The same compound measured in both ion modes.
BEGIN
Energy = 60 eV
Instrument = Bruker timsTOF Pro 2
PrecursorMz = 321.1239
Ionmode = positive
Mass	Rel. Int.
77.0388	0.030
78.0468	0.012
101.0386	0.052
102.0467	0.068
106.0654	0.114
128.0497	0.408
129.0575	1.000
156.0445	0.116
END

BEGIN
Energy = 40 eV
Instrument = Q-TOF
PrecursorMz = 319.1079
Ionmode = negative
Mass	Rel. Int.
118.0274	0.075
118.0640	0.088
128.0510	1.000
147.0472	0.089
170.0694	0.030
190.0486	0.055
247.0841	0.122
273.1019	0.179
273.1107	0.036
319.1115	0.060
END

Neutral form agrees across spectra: 320.1166 from 321.1239 as [M+H]+, 320.1152 from 319.1079 as [M-H]-.
Formula	C19H16N2O3
Fragments	from the [M+H]+ precursor, 156.0445 C10H6NO+, 129.0575 C9H7N+, 128.0497 C9H6N+, 106.0654 C7H8N+, 102.0467 C8H6+
Smiles	O=C(O)CCc1ccc(NC(=O)c2ccc3ncccc3c2)cc1
Name	3-[4-(quinoline-6-amido)phenyl]propanoic acid
